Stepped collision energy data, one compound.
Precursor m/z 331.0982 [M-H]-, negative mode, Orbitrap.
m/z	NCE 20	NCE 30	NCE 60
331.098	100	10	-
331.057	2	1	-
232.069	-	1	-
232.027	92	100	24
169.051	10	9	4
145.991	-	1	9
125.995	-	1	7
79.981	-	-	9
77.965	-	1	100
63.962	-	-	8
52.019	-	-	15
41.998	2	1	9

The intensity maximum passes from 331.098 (C13H19N2O6S-) at low energy to 77.965 (NO2S-) at high energy.
FRAGMENTS	232.027 C8H10NO5S-, 77.965 NO2S-, 52.019 C3H2N-
FORMULA	C13H20N2O6S
SMILES	c1cc(S(=O)(=O)NC(=O)NCCCC)oc1C(=O)OC(C)C
